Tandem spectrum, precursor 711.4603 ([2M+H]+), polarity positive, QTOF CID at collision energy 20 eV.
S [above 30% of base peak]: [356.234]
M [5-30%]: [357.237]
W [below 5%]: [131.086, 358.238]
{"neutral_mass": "355.2260", "formula": "C21H29N3O2", "groups": "lactam, urea, benzene ring, piperidine", "smiles": "O=C(NCc1ccc(C2CC2)cc1)N1CCC(N2CCCCC2=O)CC1"}
